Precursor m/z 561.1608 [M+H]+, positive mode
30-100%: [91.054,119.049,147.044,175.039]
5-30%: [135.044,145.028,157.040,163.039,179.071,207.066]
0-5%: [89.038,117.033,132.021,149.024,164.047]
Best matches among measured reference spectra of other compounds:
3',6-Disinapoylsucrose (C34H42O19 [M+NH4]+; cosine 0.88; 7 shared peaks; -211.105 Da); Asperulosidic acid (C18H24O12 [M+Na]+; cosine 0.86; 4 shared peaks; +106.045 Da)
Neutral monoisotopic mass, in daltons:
560.1530
Formula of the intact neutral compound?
C27H28O13
Peak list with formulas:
207.066 C11H11O4+; 179.071 C10H11O3+; 175.039 C10H7O3+; 163.039 C9H7O3+; 147.044 C9H7O2+; 135.044 C8H7O2+; 119.049 C8H7O+; 91.054 C7H7+
npclassifier:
Shikimates and Phenylpropanoids; Phenylpropanoids (C6-C3)
Structure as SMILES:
COc1cc(C=CC(=O)OC2C(O)CC(O)(C(=O)O)CC2OC(=O)C=Cc2ccc(O)c(O)c2)cc(OC)c1O
Compound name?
5-O-caffeoyl-4-O-sinapoylquinic acid
Which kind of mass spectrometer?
Orbitrap ID-X
CE:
NCE 60%
